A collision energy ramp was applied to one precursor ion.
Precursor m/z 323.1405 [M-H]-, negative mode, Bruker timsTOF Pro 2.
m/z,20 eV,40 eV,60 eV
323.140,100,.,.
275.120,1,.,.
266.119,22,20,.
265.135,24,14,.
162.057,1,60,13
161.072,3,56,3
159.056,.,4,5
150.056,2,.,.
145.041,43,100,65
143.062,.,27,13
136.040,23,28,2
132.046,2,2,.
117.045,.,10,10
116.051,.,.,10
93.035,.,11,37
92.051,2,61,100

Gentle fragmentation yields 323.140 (C19H19N2O3-) as the main ion, while stronger fragmentation makes 92.051 (C6H6N-) the main ion.
Question: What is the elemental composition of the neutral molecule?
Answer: C19H20N2O3
Question: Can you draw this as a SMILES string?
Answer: c1(OCC(N)=O)ccccc1C(=O)NC1CC(c2ccccc2)C1
